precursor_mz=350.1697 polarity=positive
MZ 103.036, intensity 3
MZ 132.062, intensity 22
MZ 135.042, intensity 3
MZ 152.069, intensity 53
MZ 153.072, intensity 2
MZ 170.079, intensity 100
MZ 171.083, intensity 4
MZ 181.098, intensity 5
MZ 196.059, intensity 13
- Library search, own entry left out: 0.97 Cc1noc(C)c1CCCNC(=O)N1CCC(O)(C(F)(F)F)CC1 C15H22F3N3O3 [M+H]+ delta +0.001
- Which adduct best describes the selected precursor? [M+NH4]+
- Elemental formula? C17H20N2O5
- Which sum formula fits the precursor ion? C17H24N3O5+
- Which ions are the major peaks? 196.059 C9H10NO4+; 181.098 C9H13N2O2+; 170.079 C8H12NO3+
- Give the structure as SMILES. Cc1ccc(N2CCC(C(=O)N3CCOC(C(=O)O)C3)C2=O)cc1
- Title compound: 4-[1-(4-methylphenyl)-2-oxopyrrolidine-3-carbonyl]morpholine-2-carboxylic acid
- MS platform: Bruker timsTOF Pro 2
- Collision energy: 40 eV
- Collision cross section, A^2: 174.5
